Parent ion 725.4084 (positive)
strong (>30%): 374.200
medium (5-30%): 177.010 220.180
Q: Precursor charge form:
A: [2M+Na]+
Q: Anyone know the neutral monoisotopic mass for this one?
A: 351.2093
Q: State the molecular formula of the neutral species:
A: C17H29N5OS
Q: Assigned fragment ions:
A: 220.180 C13H22N3+; 177.010 C6H6N2NaOS+
Q: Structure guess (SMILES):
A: CN1CCC(N2CCC(NC(=O)NCCc3nccs3)CC2)CC1
Q: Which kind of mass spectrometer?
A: Bruker timsTOF Pro 2
Q: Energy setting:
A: 40 eV
Q: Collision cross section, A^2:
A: 280.0
